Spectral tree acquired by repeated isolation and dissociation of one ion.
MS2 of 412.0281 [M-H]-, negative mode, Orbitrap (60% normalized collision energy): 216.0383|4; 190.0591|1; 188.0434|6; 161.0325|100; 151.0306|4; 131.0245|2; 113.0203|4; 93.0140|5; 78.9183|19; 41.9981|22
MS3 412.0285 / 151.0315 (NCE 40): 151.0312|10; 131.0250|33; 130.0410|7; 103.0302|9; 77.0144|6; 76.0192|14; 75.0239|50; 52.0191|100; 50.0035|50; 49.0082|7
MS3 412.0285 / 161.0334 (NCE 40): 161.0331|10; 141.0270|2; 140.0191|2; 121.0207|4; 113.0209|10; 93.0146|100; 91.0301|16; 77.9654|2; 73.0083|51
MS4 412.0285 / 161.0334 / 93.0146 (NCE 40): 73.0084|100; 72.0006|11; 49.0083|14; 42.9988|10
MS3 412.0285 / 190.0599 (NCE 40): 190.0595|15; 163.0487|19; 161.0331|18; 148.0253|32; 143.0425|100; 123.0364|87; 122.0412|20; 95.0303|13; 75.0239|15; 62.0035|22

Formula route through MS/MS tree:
C17H14BrF3N3O-, minus C11H10BrNO gives C6H4F3N2-
C17H14BrF3N3O-, minus C10H7BrO gives C7H7F3N3-
{"formula": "C17H15BrF3N3O", "smiles": "C1CN(C(=O)C2(c3ccc(Br)cc3)CC2)Cc2c(C(F)(F)F)n[nH]c21", "name": "5-[1-(4-bromophenyl)cyclopropanecarbonyl]-3-(trifluoromethyl)-1H,4H,5H,6H,7H-pyrazolo[4,3-c]pyridine"}
